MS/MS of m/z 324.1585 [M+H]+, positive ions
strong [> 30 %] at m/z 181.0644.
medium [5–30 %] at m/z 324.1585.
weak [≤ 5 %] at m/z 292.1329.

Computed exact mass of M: 323.1521
Formula: C20H21NO3
Which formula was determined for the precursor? C20H22NO3+
SMILES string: COC(=O)C1CCCN(C(=O)c2ccc(-c3ccccc3)cc2)C1
Instrument: Orbitrap ID-X
Energy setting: NCE 20%
